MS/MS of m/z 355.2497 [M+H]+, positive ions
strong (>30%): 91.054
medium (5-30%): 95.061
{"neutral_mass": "354.2420", "formula": "C21H30N4O", "fragments": "95.061 C5H7N2+, 91.054 C7H7+", "diagnostic_ions": "91.054 = benzyl/tropylium", "name": "1-benzyl-N-[(2R,3S)-2-(1-methyl-1H-pyrazol-4-yl)oxan-3-yl]piperidin-4-amine", "smiles": "N1(Cc2ccccc2)CCC(NC2CCCOC2c2cnn(C)c2)CC1", "instrument": "Bruker timsTOF Pro 2", "collision_energy": "60 eV", "ccs": "184.3"}
